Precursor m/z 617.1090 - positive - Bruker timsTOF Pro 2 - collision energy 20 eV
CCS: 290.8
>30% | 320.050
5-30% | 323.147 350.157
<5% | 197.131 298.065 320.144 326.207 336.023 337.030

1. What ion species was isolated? [2M+Na]+
2. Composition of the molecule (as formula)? C12H15N3O2S2
3. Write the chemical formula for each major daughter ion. 320.050 C12H15N3NaO2S2+
